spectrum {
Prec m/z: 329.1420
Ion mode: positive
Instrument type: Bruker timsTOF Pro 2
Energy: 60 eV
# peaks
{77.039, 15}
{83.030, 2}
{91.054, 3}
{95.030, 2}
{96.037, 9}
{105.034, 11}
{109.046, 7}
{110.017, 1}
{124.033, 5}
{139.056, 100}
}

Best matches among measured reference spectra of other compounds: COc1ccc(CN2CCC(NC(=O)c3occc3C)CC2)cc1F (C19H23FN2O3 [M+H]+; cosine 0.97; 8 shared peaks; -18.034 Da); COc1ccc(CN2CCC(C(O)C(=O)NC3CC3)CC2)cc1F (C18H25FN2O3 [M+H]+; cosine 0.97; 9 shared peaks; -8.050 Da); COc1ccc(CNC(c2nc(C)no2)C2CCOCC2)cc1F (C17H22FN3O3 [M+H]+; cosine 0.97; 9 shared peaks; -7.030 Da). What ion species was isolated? [M+H]+. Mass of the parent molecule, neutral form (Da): 328.1336. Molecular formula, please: C17H17FN4O2. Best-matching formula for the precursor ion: C17H18FN4O2+. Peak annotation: 139.056 C8H8FO+, 109.046 C7H6F+, 96.037 C6H5F+. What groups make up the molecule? amide; methoxy; benzene ring; aryl fluoride. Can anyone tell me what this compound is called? 2-(1H-1,2,3-benzotriazol-1-yl)-N-[(3-fluoro-4-methoxyphenyl)methyl]-N-methylacetamide. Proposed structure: COc1ccc(CN(C)C(=O)Cn2nnc3ccccc32)cc1F.
